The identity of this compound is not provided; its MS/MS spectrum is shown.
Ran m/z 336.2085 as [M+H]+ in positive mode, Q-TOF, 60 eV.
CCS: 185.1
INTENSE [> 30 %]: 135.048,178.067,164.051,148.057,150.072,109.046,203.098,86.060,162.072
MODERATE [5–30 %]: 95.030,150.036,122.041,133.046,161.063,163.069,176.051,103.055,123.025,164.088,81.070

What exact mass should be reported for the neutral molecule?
335.2009
Precursor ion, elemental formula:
C18H27FN3O2+
Major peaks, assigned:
178.067 C10H9FNO+, 164.051 C9H7FNO+, 150.072 C9H9FN+, 148.057 C9H7FN+, 135.048 C8H6FN+
Which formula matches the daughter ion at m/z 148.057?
C9H7FN+
Neutral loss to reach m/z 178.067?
C8H18N2O
Signature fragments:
109.046 = fluorobenzyl
Neutral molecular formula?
C18H26FN3O2
Equivalents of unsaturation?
7
Groups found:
amide, alcohol, tertiary amine, aniline nitrogen, benzene ring, piperazine, aryl fluoride
Any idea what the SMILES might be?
CN1CCN(c2ccc(F)cc2C(=O)NC2CCC(O)CC2)CC1
Proposed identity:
5-fluoro-N-(4-hydroxycyclohexyl)-2-(4-methylpiperazin-1-yl)benzamide
